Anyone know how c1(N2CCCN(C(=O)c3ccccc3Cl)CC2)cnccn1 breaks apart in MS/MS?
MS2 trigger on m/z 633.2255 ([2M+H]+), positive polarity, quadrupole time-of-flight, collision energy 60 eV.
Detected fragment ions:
intense [>30%] | 138.9953 317.1165
moderate [5-30%] | 136.0868 196.0530 222.0696
